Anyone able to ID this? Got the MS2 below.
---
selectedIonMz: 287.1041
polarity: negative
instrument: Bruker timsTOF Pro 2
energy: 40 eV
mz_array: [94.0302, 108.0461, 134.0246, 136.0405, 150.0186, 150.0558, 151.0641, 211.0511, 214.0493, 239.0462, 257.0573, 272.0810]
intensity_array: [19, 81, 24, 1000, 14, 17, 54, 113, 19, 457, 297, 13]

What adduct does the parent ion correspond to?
[M-H]-
How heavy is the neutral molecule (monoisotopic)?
288.1110
Calculated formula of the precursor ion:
C15H15N2O4-
Major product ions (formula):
257.0573 C13H9N2O4-, 239.0462 C13H7N2O3-, 211.0511 C12H7N2O2-, 151.0641 C8H9NO2-, 108.0461 C6H6NO-
Determine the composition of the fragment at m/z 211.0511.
C12H7N2O2-
Proposed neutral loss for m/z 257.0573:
C2H6
What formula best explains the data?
C15H16N2O4
How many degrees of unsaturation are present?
9
Notes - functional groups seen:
amide, phenol, methoxy, benzene ring, pyridine
Suggested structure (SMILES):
COc1cc(C)c(NC(=O)c2cccnc2O)cc1OC
Any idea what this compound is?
N-(4,5-dimethoxy-2-methylphenyl)-2-hydroxypyridine-3-carboxamide
